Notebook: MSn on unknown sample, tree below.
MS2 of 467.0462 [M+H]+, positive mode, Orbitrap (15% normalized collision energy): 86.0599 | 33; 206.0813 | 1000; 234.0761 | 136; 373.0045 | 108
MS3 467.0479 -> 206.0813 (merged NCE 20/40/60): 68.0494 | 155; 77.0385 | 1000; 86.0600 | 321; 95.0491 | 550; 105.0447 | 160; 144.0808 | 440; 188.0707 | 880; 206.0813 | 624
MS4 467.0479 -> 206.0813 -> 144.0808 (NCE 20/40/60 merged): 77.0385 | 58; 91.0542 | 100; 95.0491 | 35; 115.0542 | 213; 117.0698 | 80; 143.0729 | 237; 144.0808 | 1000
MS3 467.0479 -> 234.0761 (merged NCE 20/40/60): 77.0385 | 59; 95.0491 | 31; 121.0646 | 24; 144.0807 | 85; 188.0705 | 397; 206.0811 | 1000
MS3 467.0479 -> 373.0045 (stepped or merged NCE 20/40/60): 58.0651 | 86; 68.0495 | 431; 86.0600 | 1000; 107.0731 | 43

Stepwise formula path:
C19H20IN2O4+ -(C8H8INO)-> C11H12NO3+ -(CH2O3)-> C10H10N+
C19H20IN2O4+ -(C7H8IN)-> C12H12NO4+
C19H20IN2O4+ -(C6H6O)-> C13H14IN2O3+
Formula	C19H19IN2O4
Smiles	Cc1cc(I)ccc1NC(=O)C1CC(O)CN1C(=O)Oc1ccccc1
